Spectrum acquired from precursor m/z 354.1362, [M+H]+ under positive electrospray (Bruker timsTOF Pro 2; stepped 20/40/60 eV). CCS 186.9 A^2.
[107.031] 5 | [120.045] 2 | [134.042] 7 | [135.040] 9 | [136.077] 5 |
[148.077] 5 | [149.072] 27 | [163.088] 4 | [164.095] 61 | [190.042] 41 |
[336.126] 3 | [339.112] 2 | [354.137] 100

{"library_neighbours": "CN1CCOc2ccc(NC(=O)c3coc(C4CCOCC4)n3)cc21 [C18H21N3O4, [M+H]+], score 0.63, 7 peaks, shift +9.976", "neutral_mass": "353.1288", "candidate_formulas": "C18H16FN5O2 (+0.3 ppm), C12H24ClF4N3S (-7.5 ppm), C8H19F4N7O2S (+9.1 ppm), C15H20FN5O2S (-9.2 ppm), C15H20ClN5O3 (+9.8 ppm); 67 CHNOPSFCl formulas within 10 ppm", "formula": "C18H16FN5O2", "fragments": "190.042 C9H5FN3O+", "rdbe": "13", "smiles": "CN1CCOc2ccc(NC(=O)c3cnn(-c4ccc(F)cc4)n3)cc21", "name": "2-(4-fluorophenyl)-N-(4-methyl-3,4-dihydro-2H-1,4-benzoxazin-6-yl)-2H-1,2,3-triazole-4-carboxamide"}
